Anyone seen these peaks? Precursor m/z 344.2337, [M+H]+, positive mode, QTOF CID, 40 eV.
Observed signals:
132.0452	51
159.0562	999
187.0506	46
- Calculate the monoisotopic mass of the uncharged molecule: 343.2260
- Formula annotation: C20H29N3O2
- Which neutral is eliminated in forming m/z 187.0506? C10H23N
- Structure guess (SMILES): CC(C)CCC(NC(=O)Cn1ncc2ccccc2c1=O)C(C)(C)C
- Chemical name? 2-(1-oxo-1,2-dihydrophthalazin-2-yl)-N-(2,2,6-trimethylheptan-3-yl)acetamide
